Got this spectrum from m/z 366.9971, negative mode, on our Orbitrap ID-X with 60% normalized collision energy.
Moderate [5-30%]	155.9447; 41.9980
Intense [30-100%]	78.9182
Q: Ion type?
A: [M+Cl]-
Q: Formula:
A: C14H13BrN4O
Q: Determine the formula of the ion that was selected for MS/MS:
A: C14H13BrClN4O-
Q: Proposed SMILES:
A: O=C(NC1CN(c2ccccn2)C1)c1cncc(Br)c1
Q: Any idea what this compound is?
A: 5-bromo-N-[1-(pyridin-2-yl)azetidin-3-yl]pyridine-3-carboxamide
